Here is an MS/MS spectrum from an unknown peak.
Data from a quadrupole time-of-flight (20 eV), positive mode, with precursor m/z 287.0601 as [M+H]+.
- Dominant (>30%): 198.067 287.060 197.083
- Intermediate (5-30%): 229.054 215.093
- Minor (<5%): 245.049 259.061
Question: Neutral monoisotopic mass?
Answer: 286.0524
Question: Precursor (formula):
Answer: C13H11N4O2S+
Question: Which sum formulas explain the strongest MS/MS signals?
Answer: 229.054 C11H9N4S+; 197.083 C11H9N4+
Question: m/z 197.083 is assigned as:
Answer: C11H9N4+
Question: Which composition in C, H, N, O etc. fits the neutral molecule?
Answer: C13H10N4O2S
Question: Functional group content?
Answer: carboxylic acid, thioether, benzene ring
Question: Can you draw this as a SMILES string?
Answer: O=C(O)CSc1ccc2nnc(-c3ccccc3)n2n1
